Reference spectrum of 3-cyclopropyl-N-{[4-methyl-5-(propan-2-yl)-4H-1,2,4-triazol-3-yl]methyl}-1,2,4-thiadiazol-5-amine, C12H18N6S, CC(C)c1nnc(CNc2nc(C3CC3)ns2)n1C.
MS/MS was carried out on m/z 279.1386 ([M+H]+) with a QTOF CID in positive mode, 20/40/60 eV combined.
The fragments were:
LARGE (30-100%)	126.103 [C6H12N3+]	138.103 [C7H12N3+]	279.139 [C12H19N6S+]
MEDIUM (5-30%)	84.081	94.065	95.073	100.022	110.072 [C5H8N3+]	111.080 [C5H9N3+]	154.044 [C6H8N3S+]
SMALL (0-5%)	68.050	82.065	87.001 [C2H3N2S+]	108.081	122.072 [C6H8N3+]	124.087 [C6H10N3+]	170.075
CCS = 168.4
